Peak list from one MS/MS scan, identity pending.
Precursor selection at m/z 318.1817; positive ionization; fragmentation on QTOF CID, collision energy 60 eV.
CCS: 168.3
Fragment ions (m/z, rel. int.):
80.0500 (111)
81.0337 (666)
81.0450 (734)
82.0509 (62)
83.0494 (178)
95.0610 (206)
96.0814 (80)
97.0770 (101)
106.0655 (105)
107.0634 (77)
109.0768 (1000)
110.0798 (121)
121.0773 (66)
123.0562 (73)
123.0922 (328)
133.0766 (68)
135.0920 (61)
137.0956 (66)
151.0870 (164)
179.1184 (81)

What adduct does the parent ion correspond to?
[M+H]+
Which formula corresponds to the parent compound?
C17H23N3O3
Structure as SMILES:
CCn1cc(C2OCCCC2NC(=O)CCc2ccco2)cn1
Compound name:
N-[(2R,3S)-2-(1-ethyl-1H-pyrazol-4-yl)oxan-3-yl]-3-(furan-2-yl)propanamide
